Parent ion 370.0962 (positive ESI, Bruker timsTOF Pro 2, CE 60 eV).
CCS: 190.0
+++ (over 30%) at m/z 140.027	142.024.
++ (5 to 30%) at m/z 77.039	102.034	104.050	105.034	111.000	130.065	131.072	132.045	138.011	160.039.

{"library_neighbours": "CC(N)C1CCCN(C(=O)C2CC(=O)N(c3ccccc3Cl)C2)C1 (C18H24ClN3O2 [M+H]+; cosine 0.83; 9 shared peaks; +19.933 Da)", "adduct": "[M+H]+", "neutral_mass": "369.0880", "formula": "C19H16ClN3O3", "fragments": "140.027 C7H7ClN+; 132.045 C8H6NO+; 77.039 C6H5+", "groups": "amide; lactam; benzene ring; aryl chloride", "smiles": "O=C(Cc1noc2ccccc12)NC1CCN(c2ccc(Cl)cc2)C1=O"}
